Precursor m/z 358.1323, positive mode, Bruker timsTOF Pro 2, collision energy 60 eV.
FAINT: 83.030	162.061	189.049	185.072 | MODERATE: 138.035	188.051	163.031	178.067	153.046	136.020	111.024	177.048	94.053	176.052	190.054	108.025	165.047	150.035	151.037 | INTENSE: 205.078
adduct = [M+H]+
neutral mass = 357.1237
fragments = 205.078 C11H10FN2O+; 188.051 C11H7FNO+; 138.035 C7H5FNO+
formula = C17H16FN5O3
groups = amide, aniline nitrogen, benzene ring, pyrrolidine, aryl fluoride
smiles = c1cc2oc(N3CCCC3c3nc(C(=O)NC4CC4)no3)nc2cc1F
